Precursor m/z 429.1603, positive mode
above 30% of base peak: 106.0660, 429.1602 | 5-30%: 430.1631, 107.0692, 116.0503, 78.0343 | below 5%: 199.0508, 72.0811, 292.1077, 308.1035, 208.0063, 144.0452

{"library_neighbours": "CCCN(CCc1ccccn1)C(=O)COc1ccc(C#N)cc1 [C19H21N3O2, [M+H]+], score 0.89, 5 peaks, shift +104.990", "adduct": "[M+H]+", "neutral_mass": "428.1518", "candidate_formulas": "C12H26FN8O4PS (+2.5 ppm), C21H24N4O4S (+2.8 ppm), C19H24N8S2 (-8.2 ppm); 202 CHNOPSFCl formulas within 10 ppm", "formula": "C21H24N4O4S", "precursor_ion": "C21H25N4O4S+", "fragments": "199.0508 C11H7N2O2+, 116.0503 C8H6N+, 106.0660 C7H8N+, 78.0343 C5H4N+, 72.0811 C4H10N+", "smiles": "CCN(CC)S(=O)(=O)c1ccc2nc(O)cc(C(=O)NCCc3ccccn3)c2c1", "instrument": "Bruker timsTOF Pro 2", "collision_energy": "20/40/60 eV combined", "ccs": "198.3"}
